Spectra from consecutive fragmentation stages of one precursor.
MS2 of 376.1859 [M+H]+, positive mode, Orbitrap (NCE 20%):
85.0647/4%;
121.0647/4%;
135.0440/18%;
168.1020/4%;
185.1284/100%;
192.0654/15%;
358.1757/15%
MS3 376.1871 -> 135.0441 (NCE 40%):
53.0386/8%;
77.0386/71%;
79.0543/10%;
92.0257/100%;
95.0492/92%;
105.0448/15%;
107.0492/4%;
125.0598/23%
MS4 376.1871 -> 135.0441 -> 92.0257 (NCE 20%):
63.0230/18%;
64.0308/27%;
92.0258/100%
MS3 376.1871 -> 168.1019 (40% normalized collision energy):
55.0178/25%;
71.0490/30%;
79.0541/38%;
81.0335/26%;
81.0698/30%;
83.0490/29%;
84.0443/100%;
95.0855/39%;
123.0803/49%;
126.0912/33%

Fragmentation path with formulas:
C19H26N3O5+ -(C11H19N3O3)-> C8H7O2+ -(C2H3O)-> C6H4O+
C19H26N3O5+ -(C10H12N2O3)-> C9H14NO2+
1. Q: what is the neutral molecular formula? C19H25N3O5
2. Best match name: 2-[(3-methoxyphenyl)formamido]-N-[6-oxo-2-(oxolan-2-yl)piperidin-3-yl]acetamide
3. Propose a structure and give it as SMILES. COc1cccc(C(=O)NCC(=O)NC2CCC(=O)NC2C2CCCO2)c1
